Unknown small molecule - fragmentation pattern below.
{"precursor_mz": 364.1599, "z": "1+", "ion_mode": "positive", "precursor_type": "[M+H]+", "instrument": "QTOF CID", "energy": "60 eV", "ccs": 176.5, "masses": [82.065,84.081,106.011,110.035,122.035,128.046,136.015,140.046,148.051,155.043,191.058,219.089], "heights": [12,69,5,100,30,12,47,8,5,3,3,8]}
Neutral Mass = 363.1518
Precursor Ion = C14H21F3N5O3+
Fragments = 136.015 C5H2N3O2+, 122.035 C5H4N3O+, 110.035 C4H4N3O+, 84.081 C5H10N+, 82.065 C5H8N+
Diagnostic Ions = 84.081 = tetrahydropyridinium (piperidine type)
Formula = C14H20F3N5O3
Rdbe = 6
Groups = ester, urea, piperidine, pyrazole, trifluoromethyl
Smiles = CCOC(=O)c1c[nH]n(C2CCN(C(=O)NCC(F)(F)F)CC2)c1=N
Name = ethyl 3-imino-2-{1-[(2,2,2-trifluoroethyl)carbamoyl]piperidin-4-yl}-2,3-dihydro-1H-pyrazole-4-carboxylate
